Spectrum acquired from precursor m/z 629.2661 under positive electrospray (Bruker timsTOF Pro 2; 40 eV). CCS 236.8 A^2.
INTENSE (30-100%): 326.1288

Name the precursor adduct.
[2M+Na]+
Which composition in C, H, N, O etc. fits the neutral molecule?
C16H18FN3O2
Double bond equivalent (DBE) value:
9
